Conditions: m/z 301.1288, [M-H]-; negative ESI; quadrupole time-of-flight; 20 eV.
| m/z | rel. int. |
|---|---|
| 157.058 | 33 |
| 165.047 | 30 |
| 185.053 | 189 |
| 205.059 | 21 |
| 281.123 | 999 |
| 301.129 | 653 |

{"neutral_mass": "302.1354", "precursor_ion": "C13H16F3N4O-", "fragments": "281.123 C13H15F2N4O-, 185.053 C8H7F2N2O-, 165.047 C8H6FN2O-, 157.058 C7H7F2N2-", "formula": "C13H17F3N4O", "rdbe": "6", "smiles": "Cc1cnn(C)c1C(=O)NCC12CNCC1(C(F)(F)F)C2"}
